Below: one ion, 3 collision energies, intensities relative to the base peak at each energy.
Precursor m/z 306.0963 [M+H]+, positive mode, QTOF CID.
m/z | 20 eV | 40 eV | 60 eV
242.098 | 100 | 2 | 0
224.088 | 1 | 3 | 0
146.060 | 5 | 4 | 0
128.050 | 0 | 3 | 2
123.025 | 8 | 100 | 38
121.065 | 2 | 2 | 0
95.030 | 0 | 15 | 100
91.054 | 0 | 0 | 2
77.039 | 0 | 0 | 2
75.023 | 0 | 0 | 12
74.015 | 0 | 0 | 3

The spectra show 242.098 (C15H13FNO+) as the strongest signal at low energy, with 95.030 (C6H4F+) taking its place at high energy.
formula: C16H16FNO2S
smiles: Cc1c(CS(C)=O)cccc1NC(=O)c1cccc(F)c1
